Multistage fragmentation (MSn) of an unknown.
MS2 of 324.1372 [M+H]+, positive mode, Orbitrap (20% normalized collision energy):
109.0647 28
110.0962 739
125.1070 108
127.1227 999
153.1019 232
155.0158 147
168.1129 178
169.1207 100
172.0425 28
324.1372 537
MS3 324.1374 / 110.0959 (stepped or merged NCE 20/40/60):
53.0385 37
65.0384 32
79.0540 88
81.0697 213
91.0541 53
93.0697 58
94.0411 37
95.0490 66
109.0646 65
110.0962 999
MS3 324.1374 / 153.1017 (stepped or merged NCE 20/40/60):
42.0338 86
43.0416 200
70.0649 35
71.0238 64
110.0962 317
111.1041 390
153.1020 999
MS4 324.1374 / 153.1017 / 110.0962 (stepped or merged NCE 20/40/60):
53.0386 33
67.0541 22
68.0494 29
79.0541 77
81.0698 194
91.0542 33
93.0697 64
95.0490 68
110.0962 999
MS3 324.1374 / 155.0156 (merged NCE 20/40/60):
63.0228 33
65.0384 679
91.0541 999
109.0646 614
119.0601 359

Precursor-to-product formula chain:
C15H22N3O3S+, minus C8H10N2O3S gives C7H12N+
C15H22N3O3S+, minus C7H9NO2S gives C8H13N2O+, minus CHNO gives C7H12N+
C15H22N3O3S+, minus C8H15N3O gives C7H7O2S+
Proposed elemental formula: C15H21N3O3S. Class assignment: Benzenoids > Benzene and substituted derivatives > Benzenesulfonamides. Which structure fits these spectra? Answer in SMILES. Cc1ccc(S(=O)(=O)NC(=O)NN2CC3CCCC3C2)cc1. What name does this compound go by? gliclazide.
